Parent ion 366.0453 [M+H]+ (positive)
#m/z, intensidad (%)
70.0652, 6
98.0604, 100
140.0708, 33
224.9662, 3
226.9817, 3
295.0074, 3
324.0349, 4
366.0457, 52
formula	C15H16BrN3O3
fragments	140.0708 C7H10NO2+, 98.0604 C5H8NO+, 70.0652 C4H8N+
diagnostic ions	70.0652 = pyrrolinium (proline/pyrrolidine immonium)
smiles	CC(=O)N1CCC(C(=O)N2CC(=O)Nc3ccc(Br)cc32)C1
instrument	Bruker timsTOF Pro 2
collision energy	20/40/60 eV combined
ccs	180.3
